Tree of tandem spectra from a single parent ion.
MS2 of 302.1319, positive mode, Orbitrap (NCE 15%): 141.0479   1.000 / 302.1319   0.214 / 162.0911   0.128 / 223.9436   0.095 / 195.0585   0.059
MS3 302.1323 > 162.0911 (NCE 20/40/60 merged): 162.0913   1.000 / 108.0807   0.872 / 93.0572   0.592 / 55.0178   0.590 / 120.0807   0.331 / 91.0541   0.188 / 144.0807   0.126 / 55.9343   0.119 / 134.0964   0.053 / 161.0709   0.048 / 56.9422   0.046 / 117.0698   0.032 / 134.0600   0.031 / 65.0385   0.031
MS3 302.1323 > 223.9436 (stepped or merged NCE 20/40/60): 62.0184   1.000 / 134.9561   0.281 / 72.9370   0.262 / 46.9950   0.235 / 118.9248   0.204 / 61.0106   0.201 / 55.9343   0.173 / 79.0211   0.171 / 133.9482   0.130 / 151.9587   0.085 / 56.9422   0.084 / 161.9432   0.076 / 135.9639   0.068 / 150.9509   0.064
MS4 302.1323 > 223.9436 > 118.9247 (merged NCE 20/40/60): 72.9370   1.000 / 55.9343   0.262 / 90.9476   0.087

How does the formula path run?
C16H20N3OS+ -(C6H8N2S)-> C10H12NO+
Q: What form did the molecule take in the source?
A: [M+H]+
Q: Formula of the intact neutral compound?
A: C16H19N3OS
Q: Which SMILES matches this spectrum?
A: Cc1cc(C)nc(SCCC(=O)Nc2cccc(C)c2)n1
